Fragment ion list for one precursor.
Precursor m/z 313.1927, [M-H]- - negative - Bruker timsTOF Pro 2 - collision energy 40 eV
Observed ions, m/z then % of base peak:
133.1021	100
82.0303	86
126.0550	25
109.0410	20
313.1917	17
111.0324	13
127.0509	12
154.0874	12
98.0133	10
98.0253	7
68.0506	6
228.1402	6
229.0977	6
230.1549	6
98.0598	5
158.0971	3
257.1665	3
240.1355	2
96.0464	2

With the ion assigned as [M-H]-, the free molecule has mass 313.1927 + 1.0073 = 314.2000.
Mass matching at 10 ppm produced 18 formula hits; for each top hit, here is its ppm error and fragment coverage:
C19H26N2O2 +1.7 ppm, 86%
C16H27FN2O3 -1.9 ppm, 86%
C12H23FN8O +6.7 ppm, 82%
C16H30N2O2S -9.0 ppm, 79%
Tie-break: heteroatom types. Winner C19H26N2O2 (+1.7 ppm, RDBE 8); runner-up C16H27FN2O3 needs more element kinds.
Major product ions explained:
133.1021 C10H13-, loss of C9H12N2O2
126.0550 C6H8NO2-, loss of C13H17N
111.0324 C5H5NO2-, loss of C14H20N
109.0410 C5H5N2O-, loss of C14H20O
82.0303 C4H4NO-, loss of C15H21NO
Which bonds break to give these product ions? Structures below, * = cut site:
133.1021 *c1ccc(CC(C)C)cc1
111.0324 *C(=O)C1CCC(=O)N1
82.0303 *C1CCC(=O)N1
All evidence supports C19H26N2O2 with the connectivity CC(C)Cc1ccc(C(NC(=O)C2CCC(=O)N2)C2CC2)cc1.
